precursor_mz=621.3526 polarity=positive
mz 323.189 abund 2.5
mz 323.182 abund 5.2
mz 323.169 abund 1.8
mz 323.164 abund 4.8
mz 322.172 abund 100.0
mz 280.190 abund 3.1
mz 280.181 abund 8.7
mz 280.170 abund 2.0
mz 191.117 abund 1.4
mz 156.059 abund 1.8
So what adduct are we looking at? [2M+Na]+. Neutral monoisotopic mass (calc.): 299.1809. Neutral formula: C15H23F2N3O. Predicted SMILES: Cn1ncc(C(=O)N2CC(C)(C)CCC2(C)C)c1C(F)F. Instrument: Bruker timsTOF Pro 2. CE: 60 eV. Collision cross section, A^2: 245.4.
